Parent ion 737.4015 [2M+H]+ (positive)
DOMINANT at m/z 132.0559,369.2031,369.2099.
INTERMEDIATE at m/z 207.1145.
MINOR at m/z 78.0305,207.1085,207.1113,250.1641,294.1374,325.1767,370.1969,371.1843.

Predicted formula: C19H24N6O2
Q: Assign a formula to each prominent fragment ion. 369.2031 C19H25N6O2+, 207.1145 C11H15N2O2+, 132.0559 C7H6N3+
Compound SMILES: CCn1nc(C(=O)N(C)Cc2nnc3ccccn23)c2c1C(C)OC(C)C2
Instrument: Bruker timsTOF Pro 2
Energy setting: stepped 20/40/60 eV
Collision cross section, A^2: 278.0
